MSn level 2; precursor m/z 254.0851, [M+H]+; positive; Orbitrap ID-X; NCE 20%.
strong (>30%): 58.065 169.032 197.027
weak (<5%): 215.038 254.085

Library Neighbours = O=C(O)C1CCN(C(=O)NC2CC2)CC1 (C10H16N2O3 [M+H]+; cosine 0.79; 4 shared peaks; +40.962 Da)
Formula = C12H15NO3S
Fragments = 197.027 C9H9O3S+; 169.032 C8H9O2S+; 58.065 C3H8N+
Groups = amide; sulfone; benzene ring
Smiles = O=S(C)(=O)c1ccccc1CC(=O)NC1CC1
